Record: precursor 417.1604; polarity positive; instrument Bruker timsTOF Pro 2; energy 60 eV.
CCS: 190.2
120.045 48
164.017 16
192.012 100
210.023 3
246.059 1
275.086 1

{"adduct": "[M+H]+", "candidate_formulas": "C20H24N4O4S (+3.1 ppm), C19H28O8S (+6.3 ppm), C13H21FN10O3S (+6.8 ppm); 169 CHNOPSFCl formulas within 10 ppm", "formula": "C20H24N4O4S", "fragments": "192.012 C9H6NO2S+; 164.017 C8H6NOS+; 120.045 C7H6NO+", "rdbe": "11", "smiles": "Cc1ccc(-c2nc(C(=O)N3CCC(C(=O)N4CCCC4C(N)=O)CC3)cs2)o1"}
